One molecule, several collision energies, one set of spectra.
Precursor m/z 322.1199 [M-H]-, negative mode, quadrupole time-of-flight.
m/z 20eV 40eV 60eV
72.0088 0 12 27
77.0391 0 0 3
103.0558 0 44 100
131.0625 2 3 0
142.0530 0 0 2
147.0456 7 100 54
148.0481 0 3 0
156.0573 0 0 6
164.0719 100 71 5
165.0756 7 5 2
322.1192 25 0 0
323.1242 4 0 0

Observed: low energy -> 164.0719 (C9H10NO2-) base peak; high energy -> 103.0558 (C8H7-) base peak.
Question: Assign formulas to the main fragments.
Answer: 164.0719 C9H10NO2-, 147.0456 C9H7O2-, 103.0558 C8H7-, 72.0088 C2H2NO2-
Question: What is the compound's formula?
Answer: C18H17N3O3
Question: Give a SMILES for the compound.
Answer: OC(=O)C(Cc1ccccc1)NC(=O)Cc1cn2ccccc2n1
